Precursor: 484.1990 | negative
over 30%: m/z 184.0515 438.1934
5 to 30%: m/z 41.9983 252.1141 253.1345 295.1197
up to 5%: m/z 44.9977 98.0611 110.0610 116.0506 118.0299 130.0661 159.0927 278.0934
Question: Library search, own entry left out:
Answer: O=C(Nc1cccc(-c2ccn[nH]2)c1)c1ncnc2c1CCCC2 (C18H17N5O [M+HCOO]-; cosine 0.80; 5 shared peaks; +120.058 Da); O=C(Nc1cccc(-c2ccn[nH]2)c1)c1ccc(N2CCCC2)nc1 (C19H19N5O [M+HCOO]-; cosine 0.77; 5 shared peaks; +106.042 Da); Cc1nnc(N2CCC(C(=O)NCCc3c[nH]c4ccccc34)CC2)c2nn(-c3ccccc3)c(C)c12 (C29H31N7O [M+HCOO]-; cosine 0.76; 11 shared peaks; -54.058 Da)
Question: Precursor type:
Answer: [M+HCOO]-
Question: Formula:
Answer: C26H25N5O2
Question: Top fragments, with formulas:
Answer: 438.1934 C26H24N5O2-, 295.1197 C16H15N4O2-, 252.1141 C15H14N3O-, 184.0515 C10H6N3O-, 41.9983 CNO-
Question: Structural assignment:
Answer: O=C(NCCc1c[nH]c2ccccc12)C1CCN(c2ncnc3c2oc2ccccc23)CC1
Question: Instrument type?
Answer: Orbitrap ID-X, MSn scans merged into one pseudo-MS2
Question: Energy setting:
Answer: stepped or merged NCE 15/20/40/60
